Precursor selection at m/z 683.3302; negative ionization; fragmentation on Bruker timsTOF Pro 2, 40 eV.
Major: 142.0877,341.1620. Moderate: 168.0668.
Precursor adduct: [2M-H]-. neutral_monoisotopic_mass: 342.1692. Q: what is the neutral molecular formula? C18H22N4O3. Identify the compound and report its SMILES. O=C(Nc1cnn(Cc2ccccc2)c1)NC1CCC(C(=O)O)CC1.
